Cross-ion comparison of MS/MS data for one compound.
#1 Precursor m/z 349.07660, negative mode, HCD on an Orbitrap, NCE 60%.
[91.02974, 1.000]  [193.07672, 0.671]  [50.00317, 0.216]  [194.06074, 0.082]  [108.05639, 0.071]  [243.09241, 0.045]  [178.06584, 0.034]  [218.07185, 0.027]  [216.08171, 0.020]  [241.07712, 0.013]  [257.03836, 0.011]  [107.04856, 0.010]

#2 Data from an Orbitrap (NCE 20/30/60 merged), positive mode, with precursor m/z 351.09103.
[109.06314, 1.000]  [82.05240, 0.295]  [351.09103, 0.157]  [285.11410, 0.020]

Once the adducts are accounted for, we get 350.0839 from 349.07660 as [M-H]-, 350.0838 from 351.09103 as [M+H]+.
1. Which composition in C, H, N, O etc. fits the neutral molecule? C18H14N4O2S
2. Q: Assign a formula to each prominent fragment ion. from the [M-H]- precursor, 108.05639 C5H6N3-, 91.02974 C5H3N2-
3. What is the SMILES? N#Cc1ccc(-c2ccc(S(=O)(=O)Nc3cccc(N)n3)cc2)cc1
